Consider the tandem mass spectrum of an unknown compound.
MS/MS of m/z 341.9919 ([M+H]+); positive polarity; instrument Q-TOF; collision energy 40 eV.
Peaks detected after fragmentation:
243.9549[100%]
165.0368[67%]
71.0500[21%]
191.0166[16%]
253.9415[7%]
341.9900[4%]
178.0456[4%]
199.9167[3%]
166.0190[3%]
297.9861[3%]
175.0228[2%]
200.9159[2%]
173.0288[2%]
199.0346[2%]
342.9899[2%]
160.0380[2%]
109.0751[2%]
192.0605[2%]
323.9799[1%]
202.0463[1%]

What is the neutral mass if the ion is [M+H]+? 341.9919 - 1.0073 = 340.9846 Da.
Allowing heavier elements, C12H12BrN3O2S fits at +3.7 ppm (RDBE 8).
Top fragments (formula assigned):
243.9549 C7H7BrN3S+, loss of C5H6O2
71.0500 C4H7O+, loss of C8H6BrN3OS
Substructures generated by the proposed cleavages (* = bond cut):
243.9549 *Nc1cc(-c2ccc(Br)s2)n[nH]1
71.0500 *C1CCCO1
The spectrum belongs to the C12H12BrN3O2S compound O=C(Nc1cc(-c2ccc(Br)s2)n[nH]1)C1CCCO1.
